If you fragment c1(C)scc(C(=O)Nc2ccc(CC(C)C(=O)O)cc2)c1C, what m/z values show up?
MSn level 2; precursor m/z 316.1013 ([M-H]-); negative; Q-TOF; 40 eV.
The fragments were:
strong (>30%): 111.0281 184.0768 243.0725
medium (5-30%): 70.9964 204.0640 238.1272 316.1019
weak (<5%): 118.0310 160.0764 160.0813 172.0735 187.0698 226.1241 256.0847
Ion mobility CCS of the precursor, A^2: 172.4
